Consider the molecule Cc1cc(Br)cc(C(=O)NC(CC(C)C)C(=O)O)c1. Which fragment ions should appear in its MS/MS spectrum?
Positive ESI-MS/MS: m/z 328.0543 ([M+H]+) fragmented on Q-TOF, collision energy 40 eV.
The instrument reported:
196.961 100
168.965 66
90.047 6
89.039 2
Collision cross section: 170.3
